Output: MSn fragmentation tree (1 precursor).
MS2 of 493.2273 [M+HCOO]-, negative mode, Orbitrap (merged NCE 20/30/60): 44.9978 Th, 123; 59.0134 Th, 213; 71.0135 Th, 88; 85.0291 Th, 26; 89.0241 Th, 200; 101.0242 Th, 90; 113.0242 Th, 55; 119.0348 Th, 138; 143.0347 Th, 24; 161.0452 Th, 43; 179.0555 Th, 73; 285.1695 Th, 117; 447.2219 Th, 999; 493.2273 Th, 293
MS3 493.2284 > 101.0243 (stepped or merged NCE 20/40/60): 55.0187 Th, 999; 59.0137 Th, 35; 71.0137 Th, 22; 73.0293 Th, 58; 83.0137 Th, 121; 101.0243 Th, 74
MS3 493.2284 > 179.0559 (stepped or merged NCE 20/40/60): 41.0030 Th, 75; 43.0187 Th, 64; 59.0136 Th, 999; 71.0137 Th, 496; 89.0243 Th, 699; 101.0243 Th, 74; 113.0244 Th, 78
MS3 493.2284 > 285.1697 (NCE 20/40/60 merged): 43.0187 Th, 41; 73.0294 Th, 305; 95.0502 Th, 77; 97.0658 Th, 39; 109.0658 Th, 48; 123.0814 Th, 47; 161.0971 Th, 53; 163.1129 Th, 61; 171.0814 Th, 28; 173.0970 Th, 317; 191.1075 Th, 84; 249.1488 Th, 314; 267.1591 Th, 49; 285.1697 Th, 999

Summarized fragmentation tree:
C22H37O12- -(C18H32O9)-> C4H5O3-
C22H37O12- -(C16H26O6)-> C6H11O6-
C22H37O12- -(C7H12O7)-> C15H25O5-
Q: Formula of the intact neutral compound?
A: C21H36O10
Q: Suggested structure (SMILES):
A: CC(C)(OC1OC(CO)C(O)C(O)C1O)C1CCC(O)(CO)C2CC(=O)C(C)(O)C2C1
Q: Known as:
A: Atractyloside A
Q: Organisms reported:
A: Atractylodes lancea, Atractylodes japonica, Atractylodes macrocephala
